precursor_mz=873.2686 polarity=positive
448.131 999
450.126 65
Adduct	[2M+Na]+
Formula	C22H23N3O4S
Precursor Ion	C44H46N6NaO8S2+
Instrument	Bruker timsTOF Pro 2
Collision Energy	40 eV
Ccs	282.4
